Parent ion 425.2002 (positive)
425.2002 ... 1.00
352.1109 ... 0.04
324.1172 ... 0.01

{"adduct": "[M+H]+", "candidate_formulas": "C23H28N4O2S (-0.9 ppm), C22H32O6S (+2.3 ppm), C17H30ClF5N2O2 (+3.1 ppm); 71 CHNOPSFCl formulas within 5 ppm", "formula": "C23H28N4O2S", "fragments": "352.1109 C19H18N3O2S+", "smiles": "CCN(CC)C(=O)C1CCN(c2nc3ccc(-c4cccc(OC)c4)nc3s2)CC1", "name": "N,N-DIETHYL-1-[5-(3-METHOXYPHENYL)-[1,3]THIAZOLO[5,4-B]PYRIDIN-2-YL]PIPERIDINE-4-CARBOXAMIDE", "instrument": "Orbitrap ID-X", "collision_energy": "NCE 20%"}
